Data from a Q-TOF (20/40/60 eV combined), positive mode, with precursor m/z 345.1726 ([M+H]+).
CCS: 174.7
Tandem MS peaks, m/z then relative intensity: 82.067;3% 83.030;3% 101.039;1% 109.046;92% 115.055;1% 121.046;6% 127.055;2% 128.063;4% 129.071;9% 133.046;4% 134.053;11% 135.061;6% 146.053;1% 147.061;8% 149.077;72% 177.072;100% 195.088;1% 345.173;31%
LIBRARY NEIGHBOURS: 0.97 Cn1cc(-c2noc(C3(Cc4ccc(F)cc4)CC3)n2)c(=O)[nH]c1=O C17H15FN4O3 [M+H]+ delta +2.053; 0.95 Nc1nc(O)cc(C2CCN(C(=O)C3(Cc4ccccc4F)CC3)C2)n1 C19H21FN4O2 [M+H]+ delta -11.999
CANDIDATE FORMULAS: C11H21FN10S (-0.6 ppm), C18H21FN4O2 (+1.4 ppm), C11H29N4O4PS (+1.8 ppm), C13H24N6O3S (+6.6 ppm), C16H20F4N4 (+8.5 ppm); 55 CHNOPSFCl formulas within 10 ppm
FORMULA: C18H21FN4O2
DIAGNOSTIC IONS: 109.046 = fluorobenzyl
GROUPS: amide, alcohol, benzene ring, pyrrolidine, aryl fluoride
SMILES: O=C(N1CCC(O)(Cn2ccnn2)C1)C1(Cc2ccccc2F)CC1
